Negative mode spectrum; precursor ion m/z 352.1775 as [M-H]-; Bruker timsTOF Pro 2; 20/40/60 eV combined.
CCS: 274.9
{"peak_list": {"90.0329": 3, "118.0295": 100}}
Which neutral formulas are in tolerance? C16H27ClF3N3 (+0.6 ppm), C19H23N5O2 (-1.1 ppm), C10H25FN9O2P (-1.4 ppm), C15H31NO6S (-6.9 ppm); 32 CHNOPSFCl formulas within 10 ppm. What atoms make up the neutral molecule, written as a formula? C19H23N5O2. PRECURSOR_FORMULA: C19H22N5O2-. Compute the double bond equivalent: 11. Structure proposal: COC1CC(c2nc(C3CC3)n[nH]2)N(CCOc2ccccc2C#N)C1. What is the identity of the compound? 2-{2-[(2S,4R)-2-(3-cyclopropyl-1H-1,2,4-triazol-5-yl)-4-methoxypyrrolidin-1-yl]ethoxy}benzonitrile.
